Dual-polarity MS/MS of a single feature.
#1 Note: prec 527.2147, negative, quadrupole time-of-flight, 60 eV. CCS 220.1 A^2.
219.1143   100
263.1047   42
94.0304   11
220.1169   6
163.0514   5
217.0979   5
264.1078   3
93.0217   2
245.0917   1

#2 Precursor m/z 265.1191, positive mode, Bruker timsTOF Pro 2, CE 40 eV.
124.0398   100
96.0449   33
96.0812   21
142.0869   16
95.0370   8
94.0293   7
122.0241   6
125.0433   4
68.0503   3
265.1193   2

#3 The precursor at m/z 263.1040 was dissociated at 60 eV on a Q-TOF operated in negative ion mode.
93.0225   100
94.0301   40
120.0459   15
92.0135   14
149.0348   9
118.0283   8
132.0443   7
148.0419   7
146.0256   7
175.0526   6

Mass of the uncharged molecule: 264.1110 from 527.2147 as [2M-H]-; 264.1118 from 265.1191 as [M+H]+; 264.1113 from 263.1040 as [M-H]-.
{"formula": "C13H16N2O4", "fragments": "from the [M+H]+ precursor, 142.0869 C7H12NO2+; 124.0398 C6H6NO2+; 96.0812 C6H10N+; 96.0449 C5H6NO+; 95.0370 C5H5NO+", "smiles": "CC1CC(C(=O)O)CCN1C(=O)c1cncc(O)c1"}
